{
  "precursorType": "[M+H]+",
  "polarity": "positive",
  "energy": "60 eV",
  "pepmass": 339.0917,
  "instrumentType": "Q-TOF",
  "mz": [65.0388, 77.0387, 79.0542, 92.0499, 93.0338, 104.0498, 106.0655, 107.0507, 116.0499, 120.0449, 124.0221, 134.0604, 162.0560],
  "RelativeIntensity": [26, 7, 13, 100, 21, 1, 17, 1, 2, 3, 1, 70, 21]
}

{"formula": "C17H14N4O2S", "smiles": "CC(=O)Nc1cccc(C(=O)Nc2nc(-c3ccccc3)ns2)c1"}
